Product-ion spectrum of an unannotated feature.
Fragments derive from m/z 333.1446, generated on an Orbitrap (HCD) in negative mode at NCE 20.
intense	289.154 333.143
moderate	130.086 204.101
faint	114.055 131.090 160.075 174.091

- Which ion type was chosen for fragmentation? [M-H]-
- Best-fit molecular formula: C17H22N2O5
- Total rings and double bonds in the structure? 8
- Enter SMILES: CCC(NC(=O)c1ccc(CNC(=O)C2CCCO2)cc1)C(=O)O
